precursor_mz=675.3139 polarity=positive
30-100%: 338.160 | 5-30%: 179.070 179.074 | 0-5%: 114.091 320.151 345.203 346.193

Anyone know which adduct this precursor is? [2M+H]+
Candidate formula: C17H23NO6
Key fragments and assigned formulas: 338.160 C17H24NO6+, 179.070 C10H11O3+
2D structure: CCOc1cc(C(=O)N(CC(=O)O)C2CCOCC2)ccc1OC
MS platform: Bruker timsTOF Pro 2
Collision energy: 20 eV
Collision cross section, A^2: 256.4
